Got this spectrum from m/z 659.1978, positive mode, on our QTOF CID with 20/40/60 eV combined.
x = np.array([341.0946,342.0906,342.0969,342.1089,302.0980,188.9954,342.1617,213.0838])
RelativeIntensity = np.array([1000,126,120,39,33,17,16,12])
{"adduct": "[2M+Na]+", "neutral_mass": "318.1038", "formula": "C16H18N2O3S", "smiles": "CCCc1ncc(C(=O)N(C)Cc2ccc(C(=O)O)cc2)s1"}
